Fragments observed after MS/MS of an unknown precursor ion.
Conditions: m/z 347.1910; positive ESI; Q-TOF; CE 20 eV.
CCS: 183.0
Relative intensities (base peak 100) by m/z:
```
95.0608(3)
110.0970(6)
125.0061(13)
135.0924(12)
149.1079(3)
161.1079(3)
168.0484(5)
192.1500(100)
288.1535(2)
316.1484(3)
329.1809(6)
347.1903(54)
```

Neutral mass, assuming [M+H]+: 347.1910 - 1.0073 = 346.1837 Da.
Of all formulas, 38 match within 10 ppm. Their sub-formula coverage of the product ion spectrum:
C15H27FN4O2S -0.4 ppm, 100%
C18H26N4OS +2.9 ppm, 100%
C15H24F2N4O3 +6.0 ppm, 100%
Coverage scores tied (C18H26N4OS, C15H24F2N4O3); formula set to C18H26N4OS (+2.9 ppm, RDBE 8).
Assigned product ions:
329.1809 C18H25N4S+, loss of water (H2O)
192.1500 C11H18N3+, loss of C7H9NOS
135.0924 C8H11N2+, loss of C10H16N2OS
125.0061 C6H5OS+, loss of C12H22N4
110.0970 C7H12N+, loss of C11H15N3OS
Q: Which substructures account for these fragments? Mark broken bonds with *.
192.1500 *CC1CCCN(C)C1c1cnn(C)c1
125.0061 *C(=O)c1ccc(C)s1
110.0970 *CC1CCCN(C)C1*
Verdict: s1c(C)ccc1C(=O)N(C)CC1CCCN(C)C1c1cnn(C)c1 (formula C18H26N4OS).
